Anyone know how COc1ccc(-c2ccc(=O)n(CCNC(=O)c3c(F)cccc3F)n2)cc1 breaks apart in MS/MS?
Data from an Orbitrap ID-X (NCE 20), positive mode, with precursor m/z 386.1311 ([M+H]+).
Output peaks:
184.0567 100
203.0813 16
229.0970 32
386.1305 26
